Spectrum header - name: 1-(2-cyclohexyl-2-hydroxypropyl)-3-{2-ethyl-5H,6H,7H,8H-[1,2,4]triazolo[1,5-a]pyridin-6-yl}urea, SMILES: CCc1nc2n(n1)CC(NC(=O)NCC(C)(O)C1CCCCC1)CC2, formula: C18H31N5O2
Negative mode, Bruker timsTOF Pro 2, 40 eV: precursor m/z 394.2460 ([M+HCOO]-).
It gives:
124.0879 <2.2%> / 140.1076 <9.4%> / 156.1387 <7.2%> / 165.1145 <100.0%>
182.1189 <14.0%> / 190.1090 <3.2%> / 191.0933 <9.9%> / 348.2405 <9.2%>
